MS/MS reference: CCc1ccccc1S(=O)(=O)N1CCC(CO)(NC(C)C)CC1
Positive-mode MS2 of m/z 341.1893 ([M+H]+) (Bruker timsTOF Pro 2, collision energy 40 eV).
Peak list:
+++ > 30 %: 105.0707 [C8H9+]
++ 5–30 %: 77.0390 [C6H5+], 79.0547 [C6H7+], 103.0552 [C8H7+], 169.0324 [C8H9O2S+], 264.1058 [C14H18NO2S+]
+ ≤ 5 %: 83.0496 [C5H7O+], 84.0812 [C5H10N+], 94.0658 [C6H8N+], 95.0737 [C6H9N+], 96.0814 [C6H10N+], 112.0765 [C6H10NO+]
CCS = 176.4
